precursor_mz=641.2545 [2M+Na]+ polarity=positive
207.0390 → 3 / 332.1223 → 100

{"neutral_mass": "309.1325", "formula": "C14H19N3O5", "instrument": "Bruker timsTOF Pro 2", "collision_energy": "stepped 20/40/60 eV", "ccs": "243.9"}
